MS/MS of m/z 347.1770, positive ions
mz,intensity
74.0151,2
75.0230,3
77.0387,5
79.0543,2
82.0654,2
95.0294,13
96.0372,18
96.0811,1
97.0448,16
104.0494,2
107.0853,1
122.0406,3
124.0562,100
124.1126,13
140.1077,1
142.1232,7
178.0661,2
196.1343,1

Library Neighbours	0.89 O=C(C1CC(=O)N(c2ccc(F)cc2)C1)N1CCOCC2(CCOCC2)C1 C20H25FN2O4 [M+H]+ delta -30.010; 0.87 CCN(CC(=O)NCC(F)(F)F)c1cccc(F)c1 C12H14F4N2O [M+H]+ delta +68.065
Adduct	[M+H]+
Formula	C19H23FN2O3
Fragments	124.0562 C7H7FN+, 97.0448 C6H6F+, 96.0372 C6H5F+
Groups	amide; lactam; alcohol; benzene ring; piperidine; aryl fluoride
Smiles	O=C(C1CC(=O)N(c2ccc(F)cc2)C1)N1CCC(C2(O)CC2)CC1
Name	1-(4-fluorophenyl)-4-[4-(1-hydroxycyclopropyl)piperidine-1-carbonyl]pyrrolidin-2-one
Instrument	Bruker timsTOF Pro 2
Collision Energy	60 eV
Ccs	187.2
